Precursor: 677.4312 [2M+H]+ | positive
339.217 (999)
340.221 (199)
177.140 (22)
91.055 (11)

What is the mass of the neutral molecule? 338.2107
Assigned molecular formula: C20H26N4O
RDB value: 10
Which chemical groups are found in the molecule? amide; tertiary amine; benzene ring; piperazine; pyrazole
Any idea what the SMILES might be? O=C(Cc1cnn2c1CCCC2)N1CCN(Cc2ccccc2)CC1
Which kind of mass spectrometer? Bruker timsTOF Pro 2
CE: 40 eV
CCS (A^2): 269.8
